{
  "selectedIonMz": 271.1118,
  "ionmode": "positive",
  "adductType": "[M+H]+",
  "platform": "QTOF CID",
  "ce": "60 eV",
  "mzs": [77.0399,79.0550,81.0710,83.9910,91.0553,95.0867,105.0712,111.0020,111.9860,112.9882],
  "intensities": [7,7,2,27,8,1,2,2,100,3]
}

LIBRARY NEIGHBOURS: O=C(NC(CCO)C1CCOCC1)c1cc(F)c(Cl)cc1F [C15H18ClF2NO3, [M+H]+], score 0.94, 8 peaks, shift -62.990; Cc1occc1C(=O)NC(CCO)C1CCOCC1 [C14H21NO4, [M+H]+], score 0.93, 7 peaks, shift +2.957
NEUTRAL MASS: 270.1038
CANDIDATE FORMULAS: C12H18N2O3S (+2.6 ppm), C11H20ClFO4 (+4.1 ppm), C11H23ClO3S (-4.1 ppm), C10H20FO5P (+4.8 ppm), C7H19ClN6OS (+5.8 ppm); 28 CHNOPSFCl formulas within 10 ppm
FORMULA: C12H18N2O3S
FRAGMENTS: 111.9860 C4H2NOS+, 91.0553 C7H7+, 83.9910 C3H2NS+, 79.0550 C6H7+, 77.0399 C6H5+
NAME: N-[3-hydroxy-1-(oxan-4-yl)propyl]-1,3-thiazole-4-carboxamide
SMILES: O1CCC(C(CCO)NC(=O)c2cscn2)CC1
